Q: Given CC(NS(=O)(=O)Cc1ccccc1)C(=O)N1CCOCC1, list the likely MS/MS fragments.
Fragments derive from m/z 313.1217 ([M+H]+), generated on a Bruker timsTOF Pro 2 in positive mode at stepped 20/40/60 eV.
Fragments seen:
strong (> 30 %): m/z 91.054 [C7H7+],134.097
medium (5–30 %): m/z 249.160
weak (≤ 5 %): m/z 65.039
